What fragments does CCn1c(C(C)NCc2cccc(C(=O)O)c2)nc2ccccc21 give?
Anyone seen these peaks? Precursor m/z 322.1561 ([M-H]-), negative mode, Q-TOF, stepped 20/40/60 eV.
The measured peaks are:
322.1566:100 250.1356:62 145.0776:36 143.0615:18 130.0539:13 117.0462:57
